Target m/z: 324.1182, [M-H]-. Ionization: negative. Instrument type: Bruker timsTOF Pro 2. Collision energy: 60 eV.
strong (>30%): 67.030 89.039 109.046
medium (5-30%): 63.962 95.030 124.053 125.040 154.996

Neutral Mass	325.1260
Precursor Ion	C15H19FN3O2S-
Formula	C15H20FN3O2S
Groups	sulfonamide; benzene ring; imidazole; aryl fluoride
Smiles	Cc1c(F)cccc1S(=O)(=O)NCc1nccn1CC(C)C
